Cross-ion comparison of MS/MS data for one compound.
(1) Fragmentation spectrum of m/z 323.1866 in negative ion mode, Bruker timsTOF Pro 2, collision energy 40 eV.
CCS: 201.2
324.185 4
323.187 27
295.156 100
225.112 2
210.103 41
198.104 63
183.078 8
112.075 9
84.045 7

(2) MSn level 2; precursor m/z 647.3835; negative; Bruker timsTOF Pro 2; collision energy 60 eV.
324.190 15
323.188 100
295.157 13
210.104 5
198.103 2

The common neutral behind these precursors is 324.1939 from 323.1866 as [M-H]-; 324.1954 from 647.3835 as [2M-H]-.
FORMULA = C19H24N4O
FRAGMENTS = from the [M-H]- precursor, 295.156 C17H19N4O-; 210.103 C13H12N3-; 198.104 C12H12N3-; 183.078 C11H9N3-; 112.075 C6H10NO-
SMILES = CC1(C(=O)N2CCC(c3cc(-c4ccncc4)[nH]n3)CC2)CCC1
